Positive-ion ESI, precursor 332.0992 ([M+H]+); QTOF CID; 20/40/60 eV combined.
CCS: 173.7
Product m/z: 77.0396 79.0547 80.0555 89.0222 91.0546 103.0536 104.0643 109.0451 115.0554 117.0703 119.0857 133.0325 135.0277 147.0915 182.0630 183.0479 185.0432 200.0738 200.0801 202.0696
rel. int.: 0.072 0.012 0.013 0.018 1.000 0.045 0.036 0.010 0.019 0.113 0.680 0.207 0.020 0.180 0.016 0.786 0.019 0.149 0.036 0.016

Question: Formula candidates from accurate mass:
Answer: C14H21NO4S2 (+2.2 ppm), C17H12F3N3O (-4.0 ppm), C18H13N5S (+8.3 ppm); 67 CHNOPSFCl formulas within 10 ppm
Question: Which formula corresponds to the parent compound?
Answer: C14H21NO4S2
Question: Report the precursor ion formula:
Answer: C14H22NO4S2+
Question: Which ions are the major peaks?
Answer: 183.0479 C9H11O2S+; 119.0857 C9H11+; 91.0546 C7H7+
Question: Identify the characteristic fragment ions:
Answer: 91.0546 = benzyl/tropylium; 77.0396 = phenyl
Question: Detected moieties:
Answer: sulfone; sulfonamide; benzene ring
Question: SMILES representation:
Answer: N(C1(C)CCS(=O)(=O)C1)S(=O)(=O)c1ccc(CCC)cc1
Question: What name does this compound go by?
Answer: N-(3-methyl-1,1-dioxo-1lambda6-thiolan-3-yl)-4-propylbenzene-1-sulfonamide
